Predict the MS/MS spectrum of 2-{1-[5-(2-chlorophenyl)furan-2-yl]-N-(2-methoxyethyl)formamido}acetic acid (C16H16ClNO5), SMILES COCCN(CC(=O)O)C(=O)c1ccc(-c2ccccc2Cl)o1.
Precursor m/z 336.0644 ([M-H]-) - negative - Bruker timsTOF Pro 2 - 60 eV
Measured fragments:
moderate (5 to 30%)	92.050	120.044 [C7H6NO-]	134.025 [C7H4NO2-]	168.021	169.030 [C11H5O2-]	177.008	181.054	198.057 [C12H8NO2-]
intense (over 30%)	91.989	135.000	148.040 [C8H6NO2-]	180.066 [C9H10NO3-]
